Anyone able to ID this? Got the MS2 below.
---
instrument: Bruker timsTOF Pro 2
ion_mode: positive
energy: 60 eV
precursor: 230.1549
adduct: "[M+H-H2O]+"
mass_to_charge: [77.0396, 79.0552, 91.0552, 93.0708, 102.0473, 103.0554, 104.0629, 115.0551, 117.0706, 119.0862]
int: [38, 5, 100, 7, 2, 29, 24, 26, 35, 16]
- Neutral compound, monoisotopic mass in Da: 247.1572
- Formula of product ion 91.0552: C7H7+
- If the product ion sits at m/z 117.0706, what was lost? C6H11NO
- What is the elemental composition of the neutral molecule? C15H21NO2
- Best-matching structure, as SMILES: CCc1ccccc1CC(=O)NCC(O)C1CC1
- Proper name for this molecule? N-(2-cyclopropyl-2-hydroxyethyl)-2-(2-ethylphenyl)acetamide
